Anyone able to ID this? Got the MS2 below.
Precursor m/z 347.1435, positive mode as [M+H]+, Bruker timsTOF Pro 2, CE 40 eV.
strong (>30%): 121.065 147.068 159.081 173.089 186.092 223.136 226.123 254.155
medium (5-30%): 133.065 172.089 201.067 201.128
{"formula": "C18H22N2O3S", "groups": "methoxy, benzene ring", "smiles": "c1(CS(C)=O)noc(C2(c3ccc(OC)cc3)CC3(CCC3)C2)n1"}
